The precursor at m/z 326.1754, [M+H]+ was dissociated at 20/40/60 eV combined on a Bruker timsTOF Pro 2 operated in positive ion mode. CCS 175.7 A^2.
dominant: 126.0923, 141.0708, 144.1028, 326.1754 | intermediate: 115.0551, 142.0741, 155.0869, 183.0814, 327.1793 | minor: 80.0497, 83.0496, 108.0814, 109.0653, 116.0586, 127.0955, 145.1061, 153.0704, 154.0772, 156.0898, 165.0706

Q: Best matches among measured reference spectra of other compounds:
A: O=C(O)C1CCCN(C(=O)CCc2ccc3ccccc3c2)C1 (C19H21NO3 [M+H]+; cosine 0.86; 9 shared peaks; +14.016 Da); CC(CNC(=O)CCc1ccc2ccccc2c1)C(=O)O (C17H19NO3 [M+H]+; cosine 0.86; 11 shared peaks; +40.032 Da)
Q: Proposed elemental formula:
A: C20H23NO3
Q: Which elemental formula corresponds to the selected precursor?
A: C20H24NO3+
Q: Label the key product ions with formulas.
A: 144.1028 C7H14NO2+, 141.0708 C11H9+, 126.0923 C7H12NO+
Q: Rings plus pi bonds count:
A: 10
Q: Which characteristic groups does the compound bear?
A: carboxylic acid, amide, benzene ring, piperidine
Q: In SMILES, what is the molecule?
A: O=C(O)CC1CCCN(C(=O)CCc2cccc3ccccc23)C1
Q: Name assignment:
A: 2-{1-[3-(naphthalen-1-yl)propanoyl]piperidin-3-yl}acetic acid
